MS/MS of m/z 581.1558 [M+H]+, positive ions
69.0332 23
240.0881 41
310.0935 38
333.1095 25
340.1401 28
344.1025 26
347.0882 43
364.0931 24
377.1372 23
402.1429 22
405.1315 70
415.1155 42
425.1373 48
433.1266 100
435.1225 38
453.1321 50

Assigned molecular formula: C23H26FN6O9P. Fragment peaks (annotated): 240.0881 C12H10N5O+; 69.0332 C4H5O+. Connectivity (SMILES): COc1cc(Nc2ncc(F)c(Nc3ccc4c(n3)N(COP(=O)(O)O)C(=O)C(C)(C)O4)n2)cc(OC)c1OC. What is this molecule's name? Fostamatinib. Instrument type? Orbitrap ID-X. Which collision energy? 60% (normalized).
